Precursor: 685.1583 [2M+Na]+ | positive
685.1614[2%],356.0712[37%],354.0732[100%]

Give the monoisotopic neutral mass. 331.0836
What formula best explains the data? C15H14ClN5O2
MS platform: Bruker timsTOF Pro 2
Collision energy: 20 eV
Collision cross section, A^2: 239.6
